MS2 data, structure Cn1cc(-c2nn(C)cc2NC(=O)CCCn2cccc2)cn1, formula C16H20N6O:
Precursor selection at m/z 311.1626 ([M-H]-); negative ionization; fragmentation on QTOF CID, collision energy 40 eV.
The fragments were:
peaks <- data.frame(mz_values = c(66.036, 92.025, 95.024, 105.046, 106.040, 119.036, 120.044, 134.059, 135.067, 145.051, 146.047, 147.068, 149.084, 160.062, 161.070, 176.094, 188.056, 202.073, 281.115, 282.136),
  intensity_values = c(81.4, 4.3, 3.6, 3.0, 7.1, 10.7, 45.3, 4.1, 100.0, 16.7, 49.0, 8.3, 2.8, 3.5, 35.7, 88.1, 11.5, 2.5, 7.4, 3.2))
